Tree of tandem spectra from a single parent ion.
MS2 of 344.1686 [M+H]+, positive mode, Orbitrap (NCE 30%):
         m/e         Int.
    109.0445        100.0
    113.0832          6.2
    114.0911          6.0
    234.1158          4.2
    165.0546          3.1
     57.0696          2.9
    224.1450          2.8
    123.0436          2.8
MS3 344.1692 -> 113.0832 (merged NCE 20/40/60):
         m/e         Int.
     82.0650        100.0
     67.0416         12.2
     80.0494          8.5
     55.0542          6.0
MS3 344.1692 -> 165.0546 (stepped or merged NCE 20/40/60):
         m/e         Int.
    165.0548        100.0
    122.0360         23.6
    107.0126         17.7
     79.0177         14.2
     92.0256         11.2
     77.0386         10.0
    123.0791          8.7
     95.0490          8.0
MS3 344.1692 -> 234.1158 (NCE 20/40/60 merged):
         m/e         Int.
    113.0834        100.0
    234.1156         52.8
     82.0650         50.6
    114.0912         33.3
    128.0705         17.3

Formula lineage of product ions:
C17H27FNO3S+ -(C11H16FO2S)-> C6H11NO+
C17H27FNO3S+ -(C7H7F)-> C10H20NO3S+
Best-fit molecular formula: C17H26FNO3S. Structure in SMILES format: CCCCS(=O)(=O)N1CCC(COCc2ccc(F)cc2)CC1.
